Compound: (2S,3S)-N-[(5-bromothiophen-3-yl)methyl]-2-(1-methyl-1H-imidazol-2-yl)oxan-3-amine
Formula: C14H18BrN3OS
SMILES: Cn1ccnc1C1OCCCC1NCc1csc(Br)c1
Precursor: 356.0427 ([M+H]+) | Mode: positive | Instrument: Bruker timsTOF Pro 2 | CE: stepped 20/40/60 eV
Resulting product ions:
        Mass            I
=========================
     95.0606           51
     96.0030           35
     96.0683           33
     97.0760           12
    137.0718           16
    165.1034          100
    167.1191           38
    174.9221           81
    268.9743           13
    356.0435           79
